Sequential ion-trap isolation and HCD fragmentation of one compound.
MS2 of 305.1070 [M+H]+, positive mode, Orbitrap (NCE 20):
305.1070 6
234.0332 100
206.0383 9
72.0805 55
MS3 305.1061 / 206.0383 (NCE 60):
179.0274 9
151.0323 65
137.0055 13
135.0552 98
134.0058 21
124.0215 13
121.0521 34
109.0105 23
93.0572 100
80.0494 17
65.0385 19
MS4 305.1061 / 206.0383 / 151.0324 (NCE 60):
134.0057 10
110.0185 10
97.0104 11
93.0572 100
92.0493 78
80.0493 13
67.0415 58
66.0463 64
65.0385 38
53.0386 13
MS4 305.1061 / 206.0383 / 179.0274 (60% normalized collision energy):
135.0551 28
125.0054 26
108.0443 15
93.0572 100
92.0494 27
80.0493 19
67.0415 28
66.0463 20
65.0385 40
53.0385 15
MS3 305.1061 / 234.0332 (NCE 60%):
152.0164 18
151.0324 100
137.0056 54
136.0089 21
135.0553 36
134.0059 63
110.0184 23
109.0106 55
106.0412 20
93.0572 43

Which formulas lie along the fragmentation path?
C14H17N4O2S+, minus C5H9NO gives C9H8N3OS+, minus C2HNO gives C7H7N2S+
C14H17N4O2S+, minus C5H9NO gives C9H8N3OS+, minus CHN gives C8H7N2OS+
C14H17N4O2S+, minus C4H9N gives C10H8N3O2S+
Formula: C14H16N4O2S
Smiles: Cc1ccc(C(c2sc3ncnn3c2O)N2CCCC2)o1
